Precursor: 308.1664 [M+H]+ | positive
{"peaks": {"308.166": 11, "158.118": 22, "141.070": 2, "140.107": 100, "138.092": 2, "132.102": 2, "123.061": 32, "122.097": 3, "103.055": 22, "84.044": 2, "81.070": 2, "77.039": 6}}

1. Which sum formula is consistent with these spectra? C17H22FNO3
2. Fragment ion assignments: 158.118 C8H16NO2+; 140.107 C8H14NO+; 123.061 C8H8F+; 103.055 C8H7+; 77.039 C6H5+
3. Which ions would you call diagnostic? 77.039 = phenyl
4. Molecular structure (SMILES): CC(C(=O)N1CCCCC1CCC(=O)O)c1cccc(F)c1
5. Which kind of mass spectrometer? Bruker timsTOF Pro 2
6. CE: stepped 20/40/60 eV
7. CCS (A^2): 169.4
